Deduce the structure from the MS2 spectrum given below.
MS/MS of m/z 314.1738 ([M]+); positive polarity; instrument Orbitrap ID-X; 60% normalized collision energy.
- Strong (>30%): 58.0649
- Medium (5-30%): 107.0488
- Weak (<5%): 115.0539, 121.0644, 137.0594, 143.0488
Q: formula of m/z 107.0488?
C7H7O+
Formula:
C19H24NO3+
Is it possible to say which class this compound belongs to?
Organoheterocyclic compounds / Isoquinolines and derivatives
What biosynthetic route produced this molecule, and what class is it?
Alkaloids; Tyrosine alkaloids; Isoquinoline alkaloids
Please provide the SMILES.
COc1cc2c(cc1O)C(Cc1ccc(O)cc1)[N+](C)(C)CC2
Molecule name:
Magnocurarine
